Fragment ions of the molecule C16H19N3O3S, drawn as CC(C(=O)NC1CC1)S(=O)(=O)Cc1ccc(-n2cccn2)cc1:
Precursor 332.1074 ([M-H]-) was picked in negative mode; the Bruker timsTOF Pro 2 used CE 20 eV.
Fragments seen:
low abundance [up to 5%]: 128.9883 [C4H3NO2S-] | less abundant [5 to 30%]: 268.1463,157.0202 [C6H7NO2S-],63.9631 [O2S-] | abundant [over 30%]: 175.0310,185.1081,332.1080 [C16H18N3O3S-]
CCS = 176.9
